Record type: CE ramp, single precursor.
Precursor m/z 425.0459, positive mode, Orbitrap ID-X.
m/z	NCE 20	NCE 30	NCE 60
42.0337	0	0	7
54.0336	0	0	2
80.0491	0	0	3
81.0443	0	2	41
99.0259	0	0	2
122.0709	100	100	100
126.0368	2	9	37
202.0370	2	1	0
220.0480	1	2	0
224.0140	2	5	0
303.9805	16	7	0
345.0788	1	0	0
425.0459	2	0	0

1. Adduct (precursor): [M]+
2. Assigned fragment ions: 303.9805 C6H12NO7P2S+, 126.0368 C6H8NS+, 122.0709 C6H8N3+
3. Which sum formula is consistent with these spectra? C12H19N4O7P2S+
4. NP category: Alkaloids; Nicotinic acid alkaloids; Pyridine alkaloids
5. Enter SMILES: Cc1ncc(C[n+]2csc(CCOP(=O)(O)OP(=O)(O)O)c2C)c(N)n1
6. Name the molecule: thiamine diphosphate
